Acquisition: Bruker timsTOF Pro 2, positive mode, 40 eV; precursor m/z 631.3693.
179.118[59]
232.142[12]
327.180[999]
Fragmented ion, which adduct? [2M+Na]+
Which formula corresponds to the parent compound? C16H24N4O2
Assigned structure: CCC(CC)n1nc(C(=O)N(C)Cc2cc(C)on2)cc1C
